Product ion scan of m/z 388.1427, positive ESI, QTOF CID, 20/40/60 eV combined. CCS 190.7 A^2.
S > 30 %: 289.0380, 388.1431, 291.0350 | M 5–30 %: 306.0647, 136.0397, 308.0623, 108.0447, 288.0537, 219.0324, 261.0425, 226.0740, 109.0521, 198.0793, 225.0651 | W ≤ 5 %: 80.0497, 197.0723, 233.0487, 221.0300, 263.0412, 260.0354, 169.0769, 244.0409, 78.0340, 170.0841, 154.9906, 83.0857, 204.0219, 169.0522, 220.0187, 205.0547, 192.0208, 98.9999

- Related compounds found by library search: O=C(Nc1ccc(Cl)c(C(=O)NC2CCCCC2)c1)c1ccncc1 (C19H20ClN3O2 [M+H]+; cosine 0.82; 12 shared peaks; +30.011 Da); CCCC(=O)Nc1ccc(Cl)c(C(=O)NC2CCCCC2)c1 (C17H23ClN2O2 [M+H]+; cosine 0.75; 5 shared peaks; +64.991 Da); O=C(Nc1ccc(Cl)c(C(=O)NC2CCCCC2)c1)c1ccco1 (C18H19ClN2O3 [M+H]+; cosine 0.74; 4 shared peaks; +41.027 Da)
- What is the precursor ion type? [M+H]+
- Empirical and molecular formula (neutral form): C20H22ClN3O3
- Degrees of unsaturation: 11
- Proposed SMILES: C1CCC(NC(=O)c2cc(NC(=O)c3ccn(C)c(=O)c3)ccc2Cl)CC1
